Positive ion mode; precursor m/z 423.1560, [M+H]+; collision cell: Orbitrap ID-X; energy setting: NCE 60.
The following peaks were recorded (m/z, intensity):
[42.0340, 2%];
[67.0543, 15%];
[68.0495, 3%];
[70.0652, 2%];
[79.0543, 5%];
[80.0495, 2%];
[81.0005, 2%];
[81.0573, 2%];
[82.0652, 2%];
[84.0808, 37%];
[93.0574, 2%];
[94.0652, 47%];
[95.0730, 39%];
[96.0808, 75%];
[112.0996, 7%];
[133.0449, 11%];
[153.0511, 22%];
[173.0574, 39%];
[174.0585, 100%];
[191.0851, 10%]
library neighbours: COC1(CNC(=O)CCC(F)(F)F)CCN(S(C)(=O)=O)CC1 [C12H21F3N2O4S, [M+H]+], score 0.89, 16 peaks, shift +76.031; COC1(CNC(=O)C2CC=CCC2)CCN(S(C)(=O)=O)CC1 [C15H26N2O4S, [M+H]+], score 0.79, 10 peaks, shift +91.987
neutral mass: 422.1487
formula: C18H25F3N2O4S
rdbe: 6
smiles: COC1(CNC(=O)CCc2ccc(C(F)(F)F)cc2)CCN(S(C)(=O)=O)CC1
